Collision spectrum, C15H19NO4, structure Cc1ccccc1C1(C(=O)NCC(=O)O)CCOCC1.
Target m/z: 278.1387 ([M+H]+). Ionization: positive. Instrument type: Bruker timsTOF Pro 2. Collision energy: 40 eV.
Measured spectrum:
# m/e,Relative (%)
157.1020,30
145.1019,50
142.0788,45
131.0864,85
119.0866,77
117.0706,82
105.0708,100
91.0548,20
CCS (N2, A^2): 158.6
